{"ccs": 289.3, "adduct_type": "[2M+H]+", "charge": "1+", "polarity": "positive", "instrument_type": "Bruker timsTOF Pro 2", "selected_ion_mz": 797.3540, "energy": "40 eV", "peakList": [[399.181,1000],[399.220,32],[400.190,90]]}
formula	C24H22N4O2
precursor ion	C48H45N8O4+
fragments	399.181 C24H23N4O2+
